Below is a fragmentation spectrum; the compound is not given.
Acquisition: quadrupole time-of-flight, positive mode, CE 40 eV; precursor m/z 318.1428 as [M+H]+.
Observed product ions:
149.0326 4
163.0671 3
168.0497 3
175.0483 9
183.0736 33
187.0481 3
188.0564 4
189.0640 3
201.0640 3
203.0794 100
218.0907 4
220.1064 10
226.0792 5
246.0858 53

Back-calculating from [M+H]+, 318.1428 - 1.0073 yields a neutral mass of 317.1355 Da.
Mass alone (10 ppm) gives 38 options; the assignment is C14H18F3N3O2, error +1.3 ppm, RDBE 6.
Assign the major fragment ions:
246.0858 C10H11F3N3O+, loss of C4H8O
226.0792 C10H10F2N3O+, loss of C4H9FO
220.1064 C9H13F3N3+, loss of C5H6O2
218.0907 C9H11F3N3+, loss of C5H8O2
203.0794 C9H10F3N2+, loss of C5H9NO2
188.0564 C8H7F3N2+, loss of C6H12NO2
175.0483 C7H6F3N2+, loss of C7H13NO2
168.0497 C8H6F2N2+, loss of C6H13FNO2
149.0326 C5H4F3N2+, loss of C9H15NO2
Substructure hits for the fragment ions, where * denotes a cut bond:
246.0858 *C(=O)N1CCC(c2ncc(C(F)(F)F)[nH]2)CC1
220.1064 *N1CCC(c2ncc(C(F)(F)F)[nH]2)CC1
218.0907 *N1CCC(c2ncc(C(F)(F)F)[nH]2)CC1
203.0794 *CCC(CC*)c1ncc(C(F)(F)F)[nH]1
Pretty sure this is O=C(OCC1CC1)N1CCC(c2ncc(C(F)(F)F)[nH]2)CC1 - formula checks out as C14H18F3N3O2.
